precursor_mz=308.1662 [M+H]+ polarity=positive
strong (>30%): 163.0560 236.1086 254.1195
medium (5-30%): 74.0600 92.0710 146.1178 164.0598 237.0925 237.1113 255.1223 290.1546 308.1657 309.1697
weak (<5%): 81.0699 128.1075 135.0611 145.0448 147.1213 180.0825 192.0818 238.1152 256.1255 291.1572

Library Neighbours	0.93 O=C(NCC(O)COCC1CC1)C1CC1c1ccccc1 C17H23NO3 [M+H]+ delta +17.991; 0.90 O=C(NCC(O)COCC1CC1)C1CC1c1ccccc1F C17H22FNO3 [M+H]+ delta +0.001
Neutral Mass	307.1584
Formula	C17H22FNO3
Smiles	O=C(NCC(O)COCC1CC1)C1CC1c1cccc(F)c1
Name	N-[3-(cyclopropylmethoxy)-2-hydroxypropyl]-2-(3-fluorophenyl)cyclopropane-1-carboxamide
Instrument	Bruker timsTOF Pro 2
Collision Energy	20 eV
Ccs	176.7
